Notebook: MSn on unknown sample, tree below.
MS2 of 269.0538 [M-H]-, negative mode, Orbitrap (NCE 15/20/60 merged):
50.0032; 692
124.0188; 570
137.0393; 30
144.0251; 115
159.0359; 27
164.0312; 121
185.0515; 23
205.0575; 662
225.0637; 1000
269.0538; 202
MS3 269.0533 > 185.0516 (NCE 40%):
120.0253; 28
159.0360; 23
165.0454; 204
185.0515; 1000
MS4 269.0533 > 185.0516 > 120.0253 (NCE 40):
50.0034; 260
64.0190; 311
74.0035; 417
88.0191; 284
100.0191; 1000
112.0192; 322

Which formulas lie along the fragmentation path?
C12H8F3N2O2- -(CH2F2O2)-> C11H6FN2-
Formula: C12H9F3N2O2
Smiles: Cc1nn(-c2cccc(F)c2)c(C(F)F)c1C(=O)O
